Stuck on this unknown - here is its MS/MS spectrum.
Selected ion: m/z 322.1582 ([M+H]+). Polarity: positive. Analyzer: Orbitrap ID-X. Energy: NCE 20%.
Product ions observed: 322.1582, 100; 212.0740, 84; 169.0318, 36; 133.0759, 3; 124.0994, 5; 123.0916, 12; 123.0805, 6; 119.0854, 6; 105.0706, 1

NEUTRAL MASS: 321.1511
PRECURSOR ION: C16H24N3O2S+
FRAGMENTS: 212.0740 C10H14NO2S+; 169.0318 C8H9O2S+; 123.0916 C7H11N2+
FORMULA: C16H23N3O2S
RDBE: 7
GROUPS: sulfonamide, benzene ring, pyrazole
SMILES: Cc1ccc(C)c(S(=O)(=O)N(C)Cc2c(C)nn(C)c2C)c1
